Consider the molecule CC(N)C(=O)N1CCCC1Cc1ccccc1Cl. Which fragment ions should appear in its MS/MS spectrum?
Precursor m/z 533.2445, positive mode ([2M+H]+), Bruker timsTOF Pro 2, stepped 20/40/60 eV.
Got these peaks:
Dominant, >30%	196.089 [C11H15ClN+], 267.126 [C14H20ClN2O+]
Intermediate, 5-30%	144.093 [C11H12+], 179.064 [C11H12Cl+]
Minor, <5%	222.105 [C13H17ClN+]
Ion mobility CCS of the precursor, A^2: 219.3
